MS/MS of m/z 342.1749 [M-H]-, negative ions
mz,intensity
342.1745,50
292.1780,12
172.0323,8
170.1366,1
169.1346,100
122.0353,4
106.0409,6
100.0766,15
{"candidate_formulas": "C15H23F2N5O2 (+0.6 ppm), C10H29N7O2S2 (-0.7 ppm), C14H31Cl2N3O2 (+8.3 ppm); 36 CHNOPSFCl formulas within 10 ppm", "formula": "C15H23F2N5O2", "name": "N-{[1-(difluoromethyl)-1H-imidazol-2-yl]methyl}-4-(2,2-dimethylpropanoyl)piperazine-1-carboxamide", "smiles": "CC(C)(C)C(=O)N1CCN(C(=O)NCc2nccn2C(F)F)CC1", "instrument": "Bruker timsTOF Pro 2", "collision_energy": "stepped 20/40/60 eV", "ccs": "184.0"}
